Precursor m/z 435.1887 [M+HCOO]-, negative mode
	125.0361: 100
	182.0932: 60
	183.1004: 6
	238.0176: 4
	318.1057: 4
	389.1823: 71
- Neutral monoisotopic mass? 390.1903
- Which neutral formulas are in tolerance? C19H26N4O5 (+0.5 ppm), C16H33ClF2N2O2S (-3.7 ppm), C12H31N4O8P (+6.5 ppm), C11H27FN6O8 (+7.8 ppm); 87 CHNOPSFCl formulas within 10 ppm
- What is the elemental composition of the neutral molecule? C19H26N4O5
- Candidate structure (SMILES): COc1ccc(OC)c(CCNC(=O)N2CC(C)OC(c3nc(C)no3)C2)c1
- Instrument: Bruker timsTOF Pro 2
- CE: 20 eV
- Collision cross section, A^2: 203.5
